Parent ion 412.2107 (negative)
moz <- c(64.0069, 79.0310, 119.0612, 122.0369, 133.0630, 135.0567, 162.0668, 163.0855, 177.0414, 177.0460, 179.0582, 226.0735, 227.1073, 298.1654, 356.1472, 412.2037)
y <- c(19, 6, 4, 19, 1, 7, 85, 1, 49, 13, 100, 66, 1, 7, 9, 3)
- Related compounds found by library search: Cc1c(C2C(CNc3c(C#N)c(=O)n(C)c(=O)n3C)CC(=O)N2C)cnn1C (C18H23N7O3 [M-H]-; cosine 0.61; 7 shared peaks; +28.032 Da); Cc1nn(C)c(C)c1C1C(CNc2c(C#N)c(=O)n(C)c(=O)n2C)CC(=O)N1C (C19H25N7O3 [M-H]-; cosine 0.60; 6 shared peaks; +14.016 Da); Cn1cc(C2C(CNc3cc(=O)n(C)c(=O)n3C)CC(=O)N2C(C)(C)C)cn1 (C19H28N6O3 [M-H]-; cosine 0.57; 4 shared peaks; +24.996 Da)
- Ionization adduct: [M-H]-
- Assigned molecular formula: C20H27N7O3
- Peak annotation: 226.0735 C11H8N5O-; 179.0582 C7H7N4O2-; 162.0668 C8H8N3O-
- Structural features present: lactam; nitrile; pyrazole; pyrimidine
- Top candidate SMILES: Cn1cc(C2C(CNc3c(C#N)c(=O)n(C)c(=O)n3C)CC(=O)N2C(C)(C)C)cn1
- Which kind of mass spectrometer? Bruker timsTOF Pro 2
- Energy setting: 60 eV
- Collision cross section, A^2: 199.5
